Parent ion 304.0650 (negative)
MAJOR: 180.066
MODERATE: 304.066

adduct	[M-H]-
candidate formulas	C15H15NO4S (+0.3 ppm), C13H17F2NOS2 (+1.0 ppm), C14H13FN3O2P (-2.2 ppm), C8H12F5N5S (-3.5 ppm), C10H15F4NO3S (+4.6 ppm); 51 CHNOPSFCl formulas within 10 ppm
formula	C15H15NO4S
fragments	180.066 C9H10NO3-
smiles	C(=O)(OCC)c1ccc(NC(=O)Cc2ccsc2)c(O)c1
instrument	Bruker timsTOF Pro 2
collision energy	20 eV
ccs	176.4
